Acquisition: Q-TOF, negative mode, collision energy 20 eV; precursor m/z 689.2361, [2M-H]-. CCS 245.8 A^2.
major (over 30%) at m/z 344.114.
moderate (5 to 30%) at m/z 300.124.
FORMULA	C18H19NO6
GROUPS	carboxylic acid; amide; benzene ring; furan
SMILES	CCOc1cc2c(cc1CNC(=O)c1ccc(C(=O)O)o1)OC(C)C2
